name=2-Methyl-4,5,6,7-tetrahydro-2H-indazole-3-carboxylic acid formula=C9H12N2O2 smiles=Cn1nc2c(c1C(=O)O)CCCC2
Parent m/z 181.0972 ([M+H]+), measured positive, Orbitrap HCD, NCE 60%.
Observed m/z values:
#ProductMz  Rel. Int.  Annotation
42.0337  18
54.0336  10
55.0414  13
55.0540  7  C4H7+
68.0491  20
83.0600  9  C4H7N2+
93.0443  5  C5H5N2+
95.0600  100  C5H7N2+
113.0706  5  C5H9N2O+
137.1069  5  C8H13N2+
139.0498  98  C6H7N2O2+
